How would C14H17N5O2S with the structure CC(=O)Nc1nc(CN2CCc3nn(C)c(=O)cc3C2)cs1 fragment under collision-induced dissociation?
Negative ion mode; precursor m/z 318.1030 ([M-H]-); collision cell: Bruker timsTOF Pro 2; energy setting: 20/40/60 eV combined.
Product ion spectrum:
[83.026, 0.98]; [113.018, 0.33] C4H5N2S-; [154.019, 0.10]; [154.023, 0.02] C6H6N2OS-; [155.028, 0.65] C6H7N2OS-; [164.082, 0.07] C8H10N3O-; [318.103, 1.00] C14H16N5O2S-
CCS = 181.6
